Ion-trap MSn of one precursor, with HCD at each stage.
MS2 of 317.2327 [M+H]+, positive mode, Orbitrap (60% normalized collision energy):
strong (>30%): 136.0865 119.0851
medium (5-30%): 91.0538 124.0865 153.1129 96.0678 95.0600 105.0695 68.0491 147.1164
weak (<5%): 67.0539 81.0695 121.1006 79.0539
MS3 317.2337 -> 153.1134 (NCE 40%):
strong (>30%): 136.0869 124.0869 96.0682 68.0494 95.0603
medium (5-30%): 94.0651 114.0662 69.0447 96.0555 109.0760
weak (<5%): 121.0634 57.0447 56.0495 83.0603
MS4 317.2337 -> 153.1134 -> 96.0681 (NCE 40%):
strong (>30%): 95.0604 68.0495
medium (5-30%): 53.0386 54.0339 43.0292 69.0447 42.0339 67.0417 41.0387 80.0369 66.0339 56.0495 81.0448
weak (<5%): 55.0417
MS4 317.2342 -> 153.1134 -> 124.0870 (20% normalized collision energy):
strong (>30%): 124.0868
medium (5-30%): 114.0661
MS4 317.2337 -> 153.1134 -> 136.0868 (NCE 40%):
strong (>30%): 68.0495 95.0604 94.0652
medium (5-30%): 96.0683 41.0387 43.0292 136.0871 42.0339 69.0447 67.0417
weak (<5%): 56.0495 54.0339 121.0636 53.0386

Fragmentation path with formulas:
C18H29N4O+ -(C11H16O)-> C7H13N4+ -(CH3N)-> C6H10N3+
C18H29N4O+ -(C11H16O)-> C7H13N4+ -(H3N)-> C7H10N3+
Question: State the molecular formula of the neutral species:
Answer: C18H28N4O
Question: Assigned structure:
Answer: Cn1nc(C2CC2)nc1CNC1(CO)C2CC3CC(C2)CC1C3
